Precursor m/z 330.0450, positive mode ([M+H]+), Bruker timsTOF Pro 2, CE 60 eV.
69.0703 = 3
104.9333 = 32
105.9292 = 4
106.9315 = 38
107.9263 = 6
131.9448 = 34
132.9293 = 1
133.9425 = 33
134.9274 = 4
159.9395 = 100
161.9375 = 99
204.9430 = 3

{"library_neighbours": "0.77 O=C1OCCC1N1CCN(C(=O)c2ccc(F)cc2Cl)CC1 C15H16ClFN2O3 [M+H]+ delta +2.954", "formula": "C12H16BrN3O3", "smiles": "CN(C(=O)Cn1cc(Br)c(=O)[nH]c1=O)C1CCCC1"}
